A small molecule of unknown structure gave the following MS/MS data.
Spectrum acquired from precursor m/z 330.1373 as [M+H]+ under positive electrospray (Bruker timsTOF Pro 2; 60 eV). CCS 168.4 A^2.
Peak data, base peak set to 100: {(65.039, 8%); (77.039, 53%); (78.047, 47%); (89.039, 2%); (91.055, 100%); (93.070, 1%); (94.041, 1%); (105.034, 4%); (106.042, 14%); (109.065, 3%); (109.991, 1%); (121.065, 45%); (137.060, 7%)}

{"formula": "C15H23NO5S", "smiles": "c1(S(=O)(=O)N(CC(=O)OCC)C(C)C)ccc(OC)cc1C"}
